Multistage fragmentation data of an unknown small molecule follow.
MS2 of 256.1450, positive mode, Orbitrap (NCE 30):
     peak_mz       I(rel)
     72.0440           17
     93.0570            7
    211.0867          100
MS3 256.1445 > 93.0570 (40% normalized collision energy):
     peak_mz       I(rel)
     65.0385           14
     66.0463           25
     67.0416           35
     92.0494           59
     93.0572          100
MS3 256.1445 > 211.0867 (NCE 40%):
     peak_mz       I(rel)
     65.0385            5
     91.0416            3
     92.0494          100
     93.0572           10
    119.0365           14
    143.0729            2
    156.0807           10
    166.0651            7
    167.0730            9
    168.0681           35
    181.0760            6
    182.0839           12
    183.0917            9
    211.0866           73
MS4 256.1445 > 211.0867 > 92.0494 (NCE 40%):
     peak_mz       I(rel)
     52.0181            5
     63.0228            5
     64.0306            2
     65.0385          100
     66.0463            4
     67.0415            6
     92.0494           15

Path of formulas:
C15H18N3O+ -(C9H11N2O)-> C6H7N+
C15H18N3O+ -(C2H7N)-> C13H11N2O+ -(C7H5NO)-> C6H6N+
Which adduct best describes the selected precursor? [M+H]+
Top-ranked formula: C15H17N3O
Annotation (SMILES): CN(C)C(=O)c1ccc(NCc2ccncc2)cc1
Name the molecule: N,N-dimethyl-4-{[(pyridin-4-yl)methyl]amino}benzamide
